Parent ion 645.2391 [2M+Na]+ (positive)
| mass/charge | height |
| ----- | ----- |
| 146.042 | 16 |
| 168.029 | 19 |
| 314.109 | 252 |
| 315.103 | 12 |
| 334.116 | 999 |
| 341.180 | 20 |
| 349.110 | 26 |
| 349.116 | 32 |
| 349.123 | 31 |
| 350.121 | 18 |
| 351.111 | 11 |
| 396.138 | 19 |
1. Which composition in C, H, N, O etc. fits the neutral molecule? C15H16F3N3O
2. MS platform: Bruker timsTOF Pro 2
3. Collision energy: 20/40/60 eV combined
4. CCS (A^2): 247.1
